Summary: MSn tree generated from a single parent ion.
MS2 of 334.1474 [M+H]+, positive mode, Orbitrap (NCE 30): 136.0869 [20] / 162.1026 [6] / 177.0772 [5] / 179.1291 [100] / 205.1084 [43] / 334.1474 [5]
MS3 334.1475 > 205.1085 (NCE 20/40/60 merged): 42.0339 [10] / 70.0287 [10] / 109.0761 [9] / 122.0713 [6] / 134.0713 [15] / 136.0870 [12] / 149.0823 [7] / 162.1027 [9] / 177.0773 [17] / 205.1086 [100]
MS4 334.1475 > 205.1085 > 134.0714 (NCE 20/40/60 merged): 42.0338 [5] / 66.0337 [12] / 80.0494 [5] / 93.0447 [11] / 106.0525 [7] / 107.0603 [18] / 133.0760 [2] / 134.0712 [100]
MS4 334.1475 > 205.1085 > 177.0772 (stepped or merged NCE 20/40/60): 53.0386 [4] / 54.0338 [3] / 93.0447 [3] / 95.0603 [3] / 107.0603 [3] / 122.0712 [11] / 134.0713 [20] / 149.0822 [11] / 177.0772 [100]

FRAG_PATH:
C16H18F2N5O+ -(C6H5F2N)-> C10H13N4O+ -(C3H5NO)-> C7H8N3+
C16H18F2N5O+ -(C6H5F2N)-> C10H13N4O+ -(C2H4)-> C8H9N4O+
FORMULA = C16H17F2N5O
SMILES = c1(NC(=O)N2CCN(c3ccc(C)nn3)CC2)cc(F)cc(F)c1
